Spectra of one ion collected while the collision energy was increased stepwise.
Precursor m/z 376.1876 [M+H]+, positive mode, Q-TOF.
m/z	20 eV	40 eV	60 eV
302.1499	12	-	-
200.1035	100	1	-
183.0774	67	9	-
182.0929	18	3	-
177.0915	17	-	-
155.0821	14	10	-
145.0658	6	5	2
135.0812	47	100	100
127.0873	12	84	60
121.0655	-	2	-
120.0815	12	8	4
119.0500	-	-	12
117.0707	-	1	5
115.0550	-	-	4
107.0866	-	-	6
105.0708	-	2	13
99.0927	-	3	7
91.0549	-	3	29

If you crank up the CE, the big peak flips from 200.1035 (C8H14N3O3+) to 135.0812 (C9H11O+).
FRAGMENTS: 302.1499 C16H20N3O3+; 200.1035 C8H14N3O3+; 183.0774 C8H11N2O3+; 182.0929 C8H12N3O2+; 177.0915 C11H13O2+; 155.0821 C7H11N2O2+; 135.0812 C9H11O+; 127.0873 C6H11N2O+
FORMULA: C19H25N3O5
SMILES: CCN1CCN(CC(=O)NC(CC(=O)OC)c2ccc(C)cc2)C(=O)C1=O
